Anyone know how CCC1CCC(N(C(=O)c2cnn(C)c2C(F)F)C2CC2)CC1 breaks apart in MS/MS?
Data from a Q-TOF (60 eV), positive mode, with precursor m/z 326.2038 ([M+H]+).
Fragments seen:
intense, > 30 %: 159.0368 | moderate, 5–30 %: 69.0698, 103.0545, 109.0399, 111.0333, 123.0558, 131.0418, 136.0508, 139.0307 | faint, ≤ 5 %: 77.0384, 80.0496, 83.0293, 84.0242, 98.0038, 119.0243, 120.0567, 133.0636
